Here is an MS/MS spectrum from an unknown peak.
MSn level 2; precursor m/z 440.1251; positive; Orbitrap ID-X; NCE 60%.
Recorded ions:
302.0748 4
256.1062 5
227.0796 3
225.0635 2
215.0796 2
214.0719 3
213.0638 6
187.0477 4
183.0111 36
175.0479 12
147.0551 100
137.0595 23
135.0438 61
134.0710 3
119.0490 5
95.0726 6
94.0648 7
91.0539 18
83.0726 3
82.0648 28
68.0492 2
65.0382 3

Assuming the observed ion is [M+H]+, M is 440.1251 - 1.0073 = 439.1178 Da.
formula_candidates=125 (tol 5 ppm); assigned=C20H20F3N3O3S; error=+0.2 ppm; rdbe=11
Given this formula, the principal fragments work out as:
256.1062 C12H13F3N3+, loss of C8H8O3S
213.0638 C10H8F3N2+, loss of C10H13NO3S
183.0111 C8H7O3S+, loss of C12H14F3N3
175.0479 C7H6F3N2+, loss of C13H15NO3S
119.0490 C8H7O+, loss of C12H14F3N3O2S
95.0726 C6H9N+, loss of C14H12F3N2O3S
94.0648 C6H8N+, loss of C14H13F3N2O3S
91.0539 C7H7+, loss of C13H14F3N3O3S; benzyl/tropylium
82.0648 C5H8N+, loss of C15H13F3N2O3S
Structural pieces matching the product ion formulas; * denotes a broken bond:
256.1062 *N1CCC2CN(c3ccc(C(F)(F)F)cn3)CC21
213.0638 *C1CN(c2ccc(C(F)(F)F)cn2)CC1*
183.0111 *S(=O)(=O)c1ccc2c(c1)CCO2
119.0490 *c1ccc2c(c1)CCO2
This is 2-[1-(2,3-dihydro-1-benzofuran-5-sulfonyl)-octahydropyrrolo[2,3-c]pyrrol-5-yl]-5-(trifluoromethyl)pyridine (C20H20F3N3O3S): O=S(=O)(c1ccc2c(c1)CCO2)N1CCC2CN(c3ccc(C(F)(F)F)cn3)CC21
